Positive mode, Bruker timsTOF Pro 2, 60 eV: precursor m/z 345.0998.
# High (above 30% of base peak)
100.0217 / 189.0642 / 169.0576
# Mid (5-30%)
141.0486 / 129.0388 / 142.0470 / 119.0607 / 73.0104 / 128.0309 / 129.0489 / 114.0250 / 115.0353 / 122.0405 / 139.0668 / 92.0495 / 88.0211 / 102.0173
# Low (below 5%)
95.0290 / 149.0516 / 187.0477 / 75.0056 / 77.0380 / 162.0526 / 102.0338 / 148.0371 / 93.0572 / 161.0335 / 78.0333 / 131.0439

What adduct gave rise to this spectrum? [M+H]+
Formula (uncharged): C14H15F3N4OS
Suggested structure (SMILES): C(C(=O)N(C)c1nc(C)cs1)n1nc(C(F)(F)F)c2c1CCC2
